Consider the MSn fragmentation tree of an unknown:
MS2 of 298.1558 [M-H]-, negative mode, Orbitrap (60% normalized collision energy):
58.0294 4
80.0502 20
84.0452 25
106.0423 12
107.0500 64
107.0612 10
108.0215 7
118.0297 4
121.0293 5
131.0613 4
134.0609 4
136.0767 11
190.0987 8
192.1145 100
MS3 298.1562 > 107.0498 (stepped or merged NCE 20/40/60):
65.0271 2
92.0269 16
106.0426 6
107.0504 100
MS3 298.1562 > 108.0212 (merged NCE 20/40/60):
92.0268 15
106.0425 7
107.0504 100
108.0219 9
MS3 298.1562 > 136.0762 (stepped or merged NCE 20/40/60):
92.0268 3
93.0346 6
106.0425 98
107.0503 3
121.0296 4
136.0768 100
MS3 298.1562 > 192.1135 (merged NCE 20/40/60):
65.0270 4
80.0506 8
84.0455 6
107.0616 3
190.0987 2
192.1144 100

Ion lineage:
C17H20N3O2- -(C10H13N3O)-> C7H7O-
C17H20N3O2- -(C9H10N2O)-> C8H10NO-
C17H20N3O2- -(C7H6O)-> C10H14N3O-
Chemical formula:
C17H21N3O2
Tentative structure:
CN(Cc1cccc(O)c1)C(=O)C1CCc2cnn(C)c2C1
